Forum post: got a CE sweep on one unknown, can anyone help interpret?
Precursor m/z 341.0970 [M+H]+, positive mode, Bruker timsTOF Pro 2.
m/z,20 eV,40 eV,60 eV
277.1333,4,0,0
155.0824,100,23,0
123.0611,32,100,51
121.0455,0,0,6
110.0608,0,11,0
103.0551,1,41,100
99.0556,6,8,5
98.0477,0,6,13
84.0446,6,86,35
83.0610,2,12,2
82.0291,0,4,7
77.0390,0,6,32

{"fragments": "123.0611 C8H8F+, 98.0477 C4H6N2O+, 84.0446 C4H6NO+, 83.0610 C4H7N2+, 77.0390 C6H5+", "formula": "C15H17FN2O4S", "smiles": "Cc1cc(NC(=O)C(C)S(=O)(=O)C(C)c2ccc(F)cc2)on1"}
